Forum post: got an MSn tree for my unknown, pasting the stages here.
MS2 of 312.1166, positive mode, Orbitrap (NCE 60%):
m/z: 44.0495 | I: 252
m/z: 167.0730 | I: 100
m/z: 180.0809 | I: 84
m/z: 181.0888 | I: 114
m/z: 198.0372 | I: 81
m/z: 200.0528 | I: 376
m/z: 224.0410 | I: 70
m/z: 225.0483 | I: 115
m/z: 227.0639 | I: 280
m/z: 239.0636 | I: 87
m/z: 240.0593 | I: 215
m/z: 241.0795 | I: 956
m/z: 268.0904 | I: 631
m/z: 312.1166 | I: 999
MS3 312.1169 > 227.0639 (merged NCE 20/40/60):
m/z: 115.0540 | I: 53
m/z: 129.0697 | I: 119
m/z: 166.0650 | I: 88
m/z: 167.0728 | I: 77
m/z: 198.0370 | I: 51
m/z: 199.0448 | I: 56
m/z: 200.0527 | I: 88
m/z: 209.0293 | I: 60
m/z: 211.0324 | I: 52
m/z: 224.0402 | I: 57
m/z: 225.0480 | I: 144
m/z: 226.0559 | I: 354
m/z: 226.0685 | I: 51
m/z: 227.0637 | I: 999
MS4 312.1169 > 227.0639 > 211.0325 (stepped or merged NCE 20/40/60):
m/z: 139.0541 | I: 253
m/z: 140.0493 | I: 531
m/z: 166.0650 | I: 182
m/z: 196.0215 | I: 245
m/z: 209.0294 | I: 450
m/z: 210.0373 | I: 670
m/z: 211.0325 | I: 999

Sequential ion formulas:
C17H18N3OS+ -(C4H7NO)-> C13H11N2S+ -(CH4)-> C12H7N2S+
Which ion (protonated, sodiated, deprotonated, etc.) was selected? [M+H]+
Chemical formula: C17H17N3OS
Putative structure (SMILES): C1CN(c2ncnc3sc(C)c(-c4ccccc4)c23)CCO1
Putative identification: 4-{6-methyl-5-phenylthieno[2,3-d]pyrimidin-4-yl}morpholine
